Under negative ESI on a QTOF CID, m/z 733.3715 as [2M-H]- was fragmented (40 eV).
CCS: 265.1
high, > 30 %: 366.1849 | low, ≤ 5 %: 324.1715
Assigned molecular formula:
C21H25N3O3
Calculated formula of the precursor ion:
C42H49N6O6-
Proposed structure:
Cc1cc(C(=O)Nc2ccc3c(c2)NC(=O)CO3)c(C)n1C1CCCCC1
